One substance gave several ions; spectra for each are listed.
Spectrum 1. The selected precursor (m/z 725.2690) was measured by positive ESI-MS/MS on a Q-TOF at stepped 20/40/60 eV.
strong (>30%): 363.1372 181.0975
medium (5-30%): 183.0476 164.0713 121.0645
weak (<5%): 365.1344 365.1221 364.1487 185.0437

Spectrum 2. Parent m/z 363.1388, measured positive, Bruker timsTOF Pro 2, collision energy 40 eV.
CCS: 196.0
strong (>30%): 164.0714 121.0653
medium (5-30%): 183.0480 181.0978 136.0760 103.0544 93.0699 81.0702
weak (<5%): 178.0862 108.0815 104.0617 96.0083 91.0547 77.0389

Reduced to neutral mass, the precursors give 362.1309 from 725.2690 as [2M+H]+, 362.1315 from 363.1388 as [M+H]+.
Q: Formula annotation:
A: C18H22N2O4S
Q: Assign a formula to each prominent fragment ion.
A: from the [2M+H]+ precursor, 363.1372 C18H23N2O4S+; 183.0476 C9H11O2S+; 181.0975 C9H13N2O2+; 164.0713 C9H10NO2+; 121.0645 C8H9O+
Q: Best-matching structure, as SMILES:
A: CC(NC(=O)c1coc(C2CCCC2)n1)c1ccc(S(C)(=O)=O)cc1
